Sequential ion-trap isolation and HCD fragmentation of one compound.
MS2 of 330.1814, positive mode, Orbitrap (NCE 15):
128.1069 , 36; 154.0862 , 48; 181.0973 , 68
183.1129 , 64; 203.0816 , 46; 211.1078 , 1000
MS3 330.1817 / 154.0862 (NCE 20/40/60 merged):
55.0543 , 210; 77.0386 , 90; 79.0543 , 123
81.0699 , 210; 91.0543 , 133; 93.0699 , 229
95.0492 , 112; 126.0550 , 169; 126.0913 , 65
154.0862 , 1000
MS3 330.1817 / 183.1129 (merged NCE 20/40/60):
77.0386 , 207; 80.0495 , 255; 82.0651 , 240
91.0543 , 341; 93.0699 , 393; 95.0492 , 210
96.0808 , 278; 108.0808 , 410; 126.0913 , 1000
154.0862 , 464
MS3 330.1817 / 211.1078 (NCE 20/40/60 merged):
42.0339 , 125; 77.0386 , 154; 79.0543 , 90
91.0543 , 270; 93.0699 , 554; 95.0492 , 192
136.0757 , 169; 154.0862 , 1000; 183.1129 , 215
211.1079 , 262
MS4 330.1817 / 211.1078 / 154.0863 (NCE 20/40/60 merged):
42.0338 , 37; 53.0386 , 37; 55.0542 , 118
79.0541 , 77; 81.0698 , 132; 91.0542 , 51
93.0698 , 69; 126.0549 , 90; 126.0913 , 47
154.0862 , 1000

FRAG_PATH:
C18H24N3O3+, minus C10H12N2O gives C8H12NO2+
C18H24N3O3+, minus C9H9NO gives C9H15N2O2+
C18H24N3O3+, minus C8H9N gives C10H15N2O3+, minus C2H3NO gives C8H12NO2+
Q: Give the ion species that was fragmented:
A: [M+H]+
Q: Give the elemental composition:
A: C18H23N3O3
Q: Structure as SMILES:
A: O=C(NCC(=O)N1CCc2ccccc21)N1CCC2(CCO2)CC1
